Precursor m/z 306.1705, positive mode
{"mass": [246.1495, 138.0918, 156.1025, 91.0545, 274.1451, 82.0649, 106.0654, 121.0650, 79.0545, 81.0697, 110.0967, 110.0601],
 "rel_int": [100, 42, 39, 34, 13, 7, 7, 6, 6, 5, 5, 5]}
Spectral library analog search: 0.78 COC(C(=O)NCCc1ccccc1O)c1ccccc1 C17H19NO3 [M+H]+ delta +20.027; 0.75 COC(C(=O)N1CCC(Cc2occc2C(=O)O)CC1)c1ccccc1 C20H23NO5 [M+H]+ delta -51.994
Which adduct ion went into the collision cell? [M+H]+
Formula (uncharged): C17H23NO4
Write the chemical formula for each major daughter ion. 246.1495 C15H20NO2+, 156.1025 C8H14NO2+, 138.0918 C8H12NO+
Structural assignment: COC(C(=O)N1CCCCC1CCC(=O)O)c1ccccc1
Instrument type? Bruker timsTOF Pro 2
Energy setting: stepped 20/40/60 eV
CCS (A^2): 164.8
